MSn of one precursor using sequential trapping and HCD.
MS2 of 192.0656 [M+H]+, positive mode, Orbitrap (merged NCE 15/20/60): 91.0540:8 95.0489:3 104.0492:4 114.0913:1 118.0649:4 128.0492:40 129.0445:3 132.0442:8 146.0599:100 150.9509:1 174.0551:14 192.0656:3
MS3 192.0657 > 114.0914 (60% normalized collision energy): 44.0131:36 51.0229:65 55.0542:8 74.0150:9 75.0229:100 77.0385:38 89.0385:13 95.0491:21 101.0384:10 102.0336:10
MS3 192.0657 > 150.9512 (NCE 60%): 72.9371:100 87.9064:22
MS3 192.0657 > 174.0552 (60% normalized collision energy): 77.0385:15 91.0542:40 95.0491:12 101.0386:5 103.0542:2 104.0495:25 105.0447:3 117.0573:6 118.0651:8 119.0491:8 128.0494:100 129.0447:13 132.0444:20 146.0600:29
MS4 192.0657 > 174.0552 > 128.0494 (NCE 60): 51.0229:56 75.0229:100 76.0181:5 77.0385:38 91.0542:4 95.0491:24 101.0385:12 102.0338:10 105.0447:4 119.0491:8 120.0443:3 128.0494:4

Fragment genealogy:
C10H10NO3+ -(H2O)-> C10H8NO2+ -(CH2O2)-> C9H6N+
Neutral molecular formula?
C10H9NO3
Compound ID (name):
Oxindole-3-acetic acid
Structure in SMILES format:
O=C(O)CC1C(=O)Nc2ccccc21
